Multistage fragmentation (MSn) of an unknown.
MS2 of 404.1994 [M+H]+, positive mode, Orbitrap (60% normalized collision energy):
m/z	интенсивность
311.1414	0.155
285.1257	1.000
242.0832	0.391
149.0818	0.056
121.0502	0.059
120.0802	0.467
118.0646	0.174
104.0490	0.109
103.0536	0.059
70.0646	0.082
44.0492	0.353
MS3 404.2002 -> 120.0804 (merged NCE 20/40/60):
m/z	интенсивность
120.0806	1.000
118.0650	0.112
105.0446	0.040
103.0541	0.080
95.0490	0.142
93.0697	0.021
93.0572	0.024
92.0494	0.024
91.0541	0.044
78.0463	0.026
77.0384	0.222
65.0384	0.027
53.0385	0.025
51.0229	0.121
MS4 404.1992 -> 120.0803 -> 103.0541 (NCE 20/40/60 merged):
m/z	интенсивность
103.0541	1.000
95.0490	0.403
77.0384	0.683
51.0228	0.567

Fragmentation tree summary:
C22H23FN7+ -(C14H13FN6)-> C8H10N+ -(H3N)-> C8H7+
{"formula": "C22H22FN7", "smiles": "c1ccc(F)cc1Nc1nc(N2CCN(c3ccccc3)CC2)c2cnn(C)c2n1"}
